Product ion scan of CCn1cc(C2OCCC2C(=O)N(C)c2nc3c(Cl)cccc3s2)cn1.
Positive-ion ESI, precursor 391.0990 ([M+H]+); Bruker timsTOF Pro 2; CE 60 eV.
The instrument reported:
strong (>30%): 81.045 [C4H5N2+] 109.077 [C6H9N2+] 183.986 [C10H2NOS+] 199.009 [C8H8ClN2S+]
medium (5-30%): 92.050 [C6H6N+] 95.025 [C4H3N2O+] 95.061 [C5H7N2+] 97.029 [C5H5O2+] 119.061 [C7H7N2+] 122.006 123.056 [C6H7N2O+] 123.092 [C7H11N2+] 125.071 [C6H9N2O+] 136.022 [C7H6NS+] 137.071 [C7H9N2O+] 137.108 [C8H13N2+] 147.092 [C9H11N2+] 157.983 163.033 [C8H7N2S+] 164.040 [C8H8N2S+]
CCS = 189.5
